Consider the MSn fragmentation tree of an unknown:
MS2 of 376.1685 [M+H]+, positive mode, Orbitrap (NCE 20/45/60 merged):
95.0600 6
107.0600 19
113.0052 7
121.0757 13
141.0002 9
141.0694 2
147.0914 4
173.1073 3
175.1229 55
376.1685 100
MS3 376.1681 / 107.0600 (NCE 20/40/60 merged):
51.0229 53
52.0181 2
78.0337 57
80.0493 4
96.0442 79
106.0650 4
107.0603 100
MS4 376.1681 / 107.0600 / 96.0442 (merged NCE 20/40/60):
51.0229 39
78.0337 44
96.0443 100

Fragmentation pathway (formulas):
C19H26N3O3S+, minus C13H19NO3S gives C6H7N2+
FORMULA	C19H25N3O3S
SMILES	CCOc1ccccc1S(=O)(=O)NCC1CCN(c2ccccn2)CC1
